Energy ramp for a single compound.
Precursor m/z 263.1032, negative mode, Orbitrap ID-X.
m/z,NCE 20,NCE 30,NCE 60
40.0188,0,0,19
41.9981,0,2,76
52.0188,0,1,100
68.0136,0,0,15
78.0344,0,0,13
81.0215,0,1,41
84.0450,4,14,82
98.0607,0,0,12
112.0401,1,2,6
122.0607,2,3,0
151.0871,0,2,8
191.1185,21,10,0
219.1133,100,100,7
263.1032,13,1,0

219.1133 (C12H15N2O2-) rules the low-energy spectrum, and 52.0188 (C3H2N-) rules the high-energy one.
ADDUCT	[M-H]-
FRAGMENTS	219.1133 C12H15N2O2-, 191.1185 C11H15N2O-, 98.0607 C5H8NO-, 84.0450 C4H6NO-, 81.0215 C4H3NO-, 78.0344 C5H4N-, 68.0136 C3H2NO-, 52.0188 C3H2N-
FORMULA	C13H16N2O4
SMILES	O=C(O)c1ncoc1C1CCCN(C(=O)C2CC2)C1
